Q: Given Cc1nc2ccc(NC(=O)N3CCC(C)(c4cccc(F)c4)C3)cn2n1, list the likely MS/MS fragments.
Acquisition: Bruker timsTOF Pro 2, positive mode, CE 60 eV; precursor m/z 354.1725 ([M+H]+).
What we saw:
WEAK, <5%: 91.0300. MEDIUM, 5-30%: 106.0405 / 107.0246 / 119.0243 / 134.0354. STRONG, >30%: 175.0618.
